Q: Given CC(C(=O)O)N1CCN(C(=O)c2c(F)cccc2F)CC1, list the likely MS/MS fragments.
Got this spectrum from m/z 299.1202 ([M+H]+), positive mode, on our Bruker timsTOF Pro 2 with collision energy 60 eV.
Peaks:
m/z: 63.023 ab: 2, m/z: 93.014 ab: 2, m/z: 113.020 ab: 60, m/z: 141.015 ab: 100.
CCS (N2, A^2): 167.3
